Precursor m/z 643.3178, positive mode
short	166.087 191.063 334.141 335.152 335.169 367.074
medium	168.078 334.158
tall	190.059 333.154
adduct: [2M+Na]+
formula: C14H22N4O4
fragments: 190.059 C7H9N3NaO2+
smiles: COCCn1ccc(NC(=O)N2CCOC3(CCOC3)C2)n1
instrument: Bruker timsTOF Pro 2
collision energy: 60 eV
ccs: 228.6
